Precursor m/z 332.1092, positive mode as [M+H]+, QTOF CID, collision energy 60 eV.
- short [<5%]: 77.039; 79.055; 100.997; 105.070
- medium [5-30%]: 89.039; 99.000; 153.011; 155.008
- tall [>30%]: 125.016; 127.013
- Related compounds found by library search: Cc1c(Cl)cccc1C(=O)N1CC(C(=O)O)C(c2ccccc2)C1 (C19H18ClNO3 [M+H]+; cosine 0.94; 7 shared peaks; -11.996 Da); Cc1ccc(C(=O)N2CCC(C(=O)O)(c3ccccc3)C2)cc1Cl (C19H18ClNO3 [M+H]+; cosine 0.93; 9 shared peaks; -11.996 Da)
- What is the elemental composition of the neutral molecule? C15H22ClNO3S
- Write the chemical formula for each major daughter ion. 153.011 C8H6ClO+, 125.016 C7H6Cl+, 89.039 C7H5+
- Candidate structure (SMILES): CCN(C(=O)c1ccc(Cl)cc1C)C(C)CS(=O)(=O)CC
- Compound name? 4-chloro-N-[1-(ethanesulfonyl)propan-2-yl]-N-ethyl-2-methylbenzamide
